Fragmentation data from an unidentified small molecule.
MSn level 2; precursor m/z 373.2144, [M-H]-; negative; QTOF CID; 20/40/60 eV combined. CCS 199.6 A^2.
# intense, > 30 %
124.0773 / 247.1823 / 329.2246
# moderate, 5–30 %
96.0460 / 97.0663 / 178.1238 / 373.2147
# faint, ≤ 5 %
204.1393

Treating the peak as [M-H]- leaves a neutral of 373.2144 + 1.0073 = 374.2217 Da.
Filtering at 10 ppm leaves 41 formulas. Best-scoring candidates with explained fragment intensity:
C18H31FN2O5 -0.1 ppm, 100%
C14H30N8O2S +1.2 ppm, 100%
C21H30N2O4 +3.0 ppm, 100%
C16H31ClN6O2 +5.3 ppm, 100%
Tie-break: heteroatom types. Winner C21H30N2O4 (+3.0 ppm, RDBE 8); runner-up C18H31FN2O5 needs more element kinds.
Interpreting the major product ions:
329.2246 C20H29N2O2-, loss of carbon dioxide (CO2)
247.1823 C15H23N2O-, loss of C6H6O3
204.1393 C13H18NO-, loss of C8H11NO3
178.1238 C11H16NO-, loss of C10H13NO3
124.0773 C7H10NO-, loss of C14H19NO3
96.0460 C5H6NO-, loss of C16H23NO3
Annotated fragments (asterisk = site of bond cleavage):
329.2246 *C1(C(=O)N2CCN(C(=O)C34CC5CC(CC(C5)C3)C4)CC2)CCC1
247.1823 *N1CCN(C(=O)C23CC4CC(CC(C4)C2)C3)CC1
178.1238 *N(*)C(=O)C12CC3CC(CC(C3)C1)C2
Pretty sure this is 1-[4-(adamantane-1-carbonyl)piperazine-1-carbonyl]cyclobutane-1-carboxylic acid, C21H30N2O4, SMILES O=C(N1CCN(C(=O)C2(C(=O)O)CCC2)CC1)C12CC3CC(CC(C3)C1)C2.
